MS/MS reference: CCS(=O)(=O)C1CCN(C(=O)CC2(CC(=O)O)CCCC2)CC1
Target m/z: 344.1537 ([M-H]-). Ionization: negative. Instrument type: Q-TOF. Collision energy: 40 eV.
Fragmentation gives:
strong (>30%): 123.0813 93.0018
medium (5-30%): 344.1550 250.1456 167.0720 63.9634
weak (<5%): 190.0532 166.1233 148.0427
CCS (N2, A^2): 177.4
